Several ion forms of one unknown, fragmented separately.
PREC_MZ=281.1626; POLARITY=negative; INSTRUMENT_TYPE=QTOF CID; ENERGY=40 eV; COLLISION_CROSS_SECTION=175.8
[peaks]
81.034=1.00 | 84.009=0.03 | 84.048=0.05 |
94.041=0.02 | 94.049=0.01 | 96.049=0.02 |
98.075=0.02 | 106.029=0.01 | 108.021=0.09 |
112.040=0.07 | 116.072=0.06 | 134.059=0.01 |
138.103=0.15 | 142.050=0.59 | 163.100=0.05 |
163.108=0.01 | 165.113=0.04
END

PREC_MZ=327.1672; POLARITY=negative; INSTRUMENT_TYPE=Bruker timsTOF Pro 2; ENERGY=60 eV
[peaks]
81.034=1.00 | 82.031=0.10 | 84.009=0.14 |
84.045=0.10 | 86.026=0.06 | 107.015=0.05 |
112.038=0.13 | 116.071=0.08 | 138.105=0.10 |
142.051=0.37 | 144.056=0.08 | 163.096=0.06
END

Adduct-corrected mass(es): 282.1699 from 281.1626 as [M-H]-, 282.1690 from 327.1672 as [M+HCOO]-.
FORMULA: C13H22N4O3
FRAGMENTS: from the [M+HCOO]- precursor, 142.051 C6H8NO3-; 84.045 C4H6NO-; 84.009 C3H2NO2-; 82.031 C4H4NO-; 81.034 C5H5O-
SMILES: CC(C)(C)n1cc(NC(=O)NC2(CO)CCOC2)cn1
